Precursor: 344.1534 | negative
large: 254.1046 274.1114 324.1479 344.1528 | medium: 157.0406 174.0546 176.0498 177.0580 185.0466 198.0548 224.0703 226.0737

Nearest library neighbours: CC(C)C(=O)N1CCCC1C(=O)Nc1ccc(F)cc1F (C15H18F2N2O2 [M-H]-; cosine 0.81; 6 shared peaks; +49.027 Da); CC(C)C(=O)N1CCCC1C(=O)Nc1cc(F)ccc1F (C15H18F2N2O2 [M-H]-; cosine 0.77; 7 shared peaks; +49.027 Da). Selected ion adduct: [M-H]-. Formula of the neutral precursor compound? C17H20FN5O2. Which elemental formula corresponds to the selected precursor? C17H19FN5O2-. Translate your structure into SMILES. CCCC(=O)N1CCCC1C(=O)Nc1ccc(-c2nc[nH]n2)cc1F. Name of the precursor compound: 1-butanoyl-N-[2-fluoro-4-(1H-1,2,4-triazol-3-yl)phenyl]pyrrolidine-2-carboxamide. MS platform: Bruker timsTOF Pro 2. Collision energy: stepped 20/40/60 eV. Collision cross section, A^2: 187.1.
